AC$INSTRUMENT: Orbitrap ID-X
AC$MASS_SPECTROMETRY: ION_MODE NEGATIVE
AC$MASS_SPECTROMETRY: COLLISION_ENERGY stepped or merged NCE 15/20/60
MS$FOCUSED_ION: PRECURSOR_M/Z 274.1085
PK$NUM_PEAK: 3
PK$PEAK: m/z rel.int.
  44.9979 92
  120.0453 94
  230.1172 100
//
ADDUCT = [M-H]-
NEUTRAL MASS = 275.1158
FORMULA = C15H17NO4
RDBE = 8
GROUPS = carboxylic acid; aldehyde; alcohol; aniline nitrogen; benzene ring
SMILES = O=Cc1ccc(NC(C=CC=CCO)CC(=O)O)cc1
